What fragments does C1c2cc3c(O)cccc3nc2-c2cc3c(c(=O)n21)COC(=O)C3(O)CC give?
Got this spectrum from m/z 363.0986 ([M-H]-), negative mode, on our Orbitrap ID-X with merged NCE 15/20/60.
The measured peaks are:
319.1074, 100 <C19H15N2O3-> | 234.0788, 30 | 233.0711, 13 <C15H9N2O-> | 262.0734, 13 | 275.0814, 4 <C17H11N2O2-> | 219.0555, 3 <C14H7N2O-> | 303.0761, 3 <C18H11N2O3-> | 363.0972, 2 <C20H15N2O5->
